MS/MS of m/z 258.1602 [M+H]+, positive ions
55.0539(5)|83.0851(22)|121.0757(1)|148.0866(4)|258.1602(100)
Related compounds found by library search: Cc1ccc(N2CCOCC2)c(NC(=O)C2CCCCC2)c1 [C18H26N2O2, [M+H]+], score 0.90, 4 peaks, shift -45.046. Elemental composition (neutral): C15H19N3O. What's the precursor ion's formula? C15H20N3O+. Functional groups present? amide, pyridine, imidazole. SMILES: Cc1cccn2c(NC(=O)C(C)C3CCC3)cnc12. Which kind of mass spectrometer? Orbitrap ID-X. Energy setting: 20% (normalized).
